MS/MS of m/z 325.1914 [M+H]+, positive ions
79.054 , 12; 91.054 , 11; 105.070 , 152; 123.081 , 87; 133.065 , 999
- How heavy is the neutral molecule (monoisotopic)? 324.1838
- Proposed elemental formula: C20H24N2O2
- What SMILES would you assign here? c1cc(OCC2CCCN(C(=O)c3cc(C)ccc3C)C2)ccn1
- Which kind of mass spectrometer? Orbitrap ID-X
- CE: NCE 60
